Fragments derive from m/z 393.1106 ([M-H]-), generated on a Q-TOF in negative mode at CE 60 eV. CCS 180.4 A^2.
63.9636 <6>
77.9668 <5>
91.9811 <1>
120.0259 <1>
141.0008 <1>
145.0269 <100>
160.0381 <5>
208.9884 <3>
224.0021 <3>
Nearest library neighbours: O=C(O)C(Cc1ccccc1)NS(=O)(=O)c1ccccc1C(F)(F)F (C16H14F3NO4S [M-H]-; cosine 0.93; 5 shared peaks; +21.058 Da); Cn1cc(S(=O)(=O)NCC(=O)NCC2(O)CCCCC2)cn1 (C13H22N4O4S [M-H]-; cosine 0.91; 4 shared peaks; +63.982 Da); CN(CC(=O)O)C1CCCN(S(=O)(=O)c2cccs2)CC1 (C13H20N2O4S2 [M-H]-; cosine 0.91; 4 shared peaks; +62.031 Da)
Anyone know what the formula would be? C16H21F3N2O4S
Fragment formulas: 208.9884 C7H4F3O2S-; 145.0269 C7H4F3-; 77.9668 NO2S-; 63.9636 O2S-
What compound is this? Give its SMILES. CCN(CC(=O)O)C1CCN(S(=O)(=O)c2ccccc2C(F)(F)F)CC1
